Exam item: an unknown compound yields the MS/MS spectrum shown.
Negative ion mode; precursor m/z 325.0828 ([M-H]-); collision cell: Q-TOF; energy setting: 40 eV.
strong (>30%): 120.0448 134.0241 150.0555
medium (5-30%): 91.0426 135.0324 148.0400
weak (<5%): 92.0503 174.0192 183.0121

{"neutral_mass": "326.0903", "formula": "C17H14N2O5", "groups": "ester; amide; methoxy; benzene ring; pyridine; furan", "smiles": "COC(=O)c1ccc(NC(=O)Cn2ccc3occc3c2=O)cc1"}
